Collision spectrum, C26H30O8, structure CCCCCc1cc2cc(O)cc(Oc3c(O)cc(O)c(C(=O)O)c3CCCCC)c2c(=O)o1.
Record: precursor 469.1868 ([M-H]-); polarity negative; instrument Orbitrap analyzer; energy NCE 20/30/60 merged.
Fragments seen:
m/z:137.0970 y:84 / m/z:161.0242 y:460 assignment:C9H5O3- /
m/z:165.0918 y:85 assignment:C10H13O2- / m/z:190.0268 y:116 assignment:C10H6O4- /
m/z:205.0863 y:80 assignment:C12H13O3- / m/z:218.0941 y:262 assignment:C13H14O3- /
m/z:247.0966 y:295 assignment:C14H15O4- / m/z:381.2047 y:103 assignment:C24H29O4- /
m/z:407.1843 y:151 assignment:C25H27O5- / m/z:425.1947 y:231 assignment:C25H29O6- /
m/z:451.1740 y:999 assignment:C26H27O7- / m/z:469.1853 y:706 assignment:C26H29O8-
